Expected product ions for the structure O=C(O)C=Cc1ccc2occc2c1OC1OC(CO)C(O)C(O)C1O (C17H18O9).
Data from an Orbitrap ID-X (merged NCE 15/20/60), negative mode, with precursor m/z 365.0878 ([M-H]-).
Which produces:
59.0135=12 C2H3O2-,89.0242=10 C3H5O3-,101.0242=6 C4H5O3-,119.0348=6 C4H7O4-,130.0423=7 C9H6O-,159.0451=100 C10H7O2-,203.0343=83 C11H7O4-,365.0853=11
